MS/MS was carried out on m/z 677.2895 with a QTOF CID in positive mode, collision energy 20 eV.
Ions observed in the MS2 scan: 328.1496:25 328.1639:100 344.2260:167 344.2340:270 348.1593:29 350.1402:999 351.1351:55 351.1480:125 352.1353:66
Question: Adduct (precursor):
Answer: [2M+Na]+
Question: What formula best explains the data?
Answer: C16H25NO4S
